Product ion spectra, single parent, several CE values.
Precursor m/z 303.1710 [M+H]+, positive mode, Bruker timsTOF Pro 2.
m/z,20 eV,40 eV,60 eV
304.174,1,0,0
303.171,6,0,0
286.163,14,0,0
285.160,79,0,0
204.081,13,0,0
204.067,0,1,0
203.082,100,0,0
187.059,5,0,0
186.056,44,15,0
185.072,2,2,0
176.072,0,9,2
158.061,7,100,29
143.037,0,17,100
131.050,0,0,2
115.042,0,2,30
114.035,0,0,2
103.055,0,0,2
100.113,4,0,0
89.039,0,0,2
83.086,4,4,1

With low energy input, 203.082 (C11H11N2O2+) is the prominent product ion; with high energy input, 143.037 (C9H5NO+) is.
What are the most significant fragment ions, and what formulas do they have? 285.160 C17H21N2O2+; 203.082 C11H11N2O2+; 186.056 C11H8NO2+; 158.061 C10H8NO+; 143.037 C9H5NO+; 115.042 C8H5N+. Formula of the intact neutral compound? C17H22N2O3. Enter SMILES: O(C)c1nc(C(=O)NC(C)(C)C(C)(C)O)cc2ccccc12.
